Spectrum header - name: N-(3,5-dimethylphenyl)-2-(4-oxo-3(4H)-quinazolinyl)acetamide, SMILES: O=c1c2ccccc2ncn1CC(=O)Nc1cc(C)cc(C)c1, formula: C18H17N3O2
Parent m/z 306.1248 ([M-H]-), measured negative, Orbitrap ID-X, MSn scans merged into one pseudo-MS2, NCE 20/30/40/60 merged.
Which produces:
41.9984:134[CNO-] 92.0505:302 102.0349:109[C7H4N-] 131.0614:114[C8H7N2-] 145.0405:999[C8H5N2O-] 149.0719:335 159.0562:955[C9H7N2O-] 306.1239:491[C18H16N3O2-]
